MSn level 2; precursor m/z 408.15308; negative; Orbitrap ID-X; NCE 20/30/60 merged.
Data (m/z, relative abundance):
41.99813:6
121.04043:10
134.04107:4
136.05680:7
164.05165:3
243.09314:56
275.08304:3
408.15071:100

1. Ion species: [M-H]-
2. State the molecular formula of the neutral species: C23H21F2N3O2
3. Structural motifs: amide, benzene ring, pyridine, aryl fluoride
4. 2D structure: Cc1cc(CNC(=O)c2cncc(C(=O)NCc3ccc(F)c(C)c3)c2)ccc1F
